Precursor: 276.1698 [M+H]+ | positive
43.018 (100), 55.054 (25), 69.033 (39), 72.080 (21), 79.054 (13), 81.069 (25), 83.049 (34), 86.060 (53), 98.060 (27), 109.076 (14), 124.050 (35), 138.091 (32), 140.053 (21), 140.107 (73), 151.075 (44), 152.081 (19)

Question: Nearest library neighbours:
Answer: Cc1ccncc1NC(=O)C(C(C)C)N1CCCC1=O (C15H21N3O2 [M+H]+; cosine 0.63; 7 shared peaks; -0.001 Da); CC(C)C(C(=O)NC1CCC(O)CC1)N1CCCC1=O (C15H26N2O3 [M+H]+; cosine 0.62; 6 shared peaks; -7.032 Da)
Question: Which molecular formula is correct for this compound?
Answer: C15H21N3O2
Question: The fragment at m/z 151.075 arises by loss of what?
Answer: C6H11N3
Question: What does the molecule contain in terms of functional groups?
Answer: amide, furan, pyrazole
Question: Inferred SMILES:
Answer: c1c(C(C)C)oc(C)c1C(=O)Nc1n[nH]c(CC)c1C
Question: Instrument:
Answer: Orbitrap ID-X
Question: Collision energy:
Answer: NCE 60%
